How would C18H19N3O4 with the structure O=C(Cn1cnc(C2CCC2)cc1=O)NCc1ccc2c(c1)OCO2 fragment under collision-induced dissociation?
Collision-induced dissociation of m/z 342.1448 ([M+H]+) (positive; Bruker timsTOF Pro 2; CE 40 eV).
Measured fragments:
Large (> 30 %): 135.045 [C8H7O2+]. Medium (5–30 %): 96.045 / 123.056 [C6H7N2O+] / 151.087 [C8H11N2O+] / 314.114 [C16H16N3O4+]. Small (≤ 5 %): 77.040 [C6H5+] / 124.076 [C7H10NO+] / 163.051 [C8H7N2O2+].
